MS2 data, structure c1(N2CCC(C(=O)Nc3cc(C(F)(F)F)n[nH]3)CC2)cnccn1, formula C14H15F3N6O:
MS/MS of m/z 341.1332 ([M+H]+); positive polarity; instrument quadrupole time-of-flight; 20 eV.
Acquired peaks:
pico 108.056 intens. 6 (C5H6N3+)
pico 162.103 intens. 22 (C9H12N3+)
pico 190.098 intens. 100 (C10H12N3O+)
pico 341.133 intens. 50 (C14H16F3N6O+)
